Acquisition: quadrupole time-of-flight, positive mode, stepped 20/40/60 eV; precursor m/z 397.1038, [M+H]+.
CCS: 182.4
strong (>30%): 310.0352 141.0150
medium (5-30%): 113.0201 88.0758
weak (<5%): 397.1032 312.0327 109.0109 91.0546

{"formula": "C18H18F2N2O4S", "smiles": "O=C(NCc1ccccc1S(=O)(=O)N1CCOCC1)c1cc(F)ccc1F"}
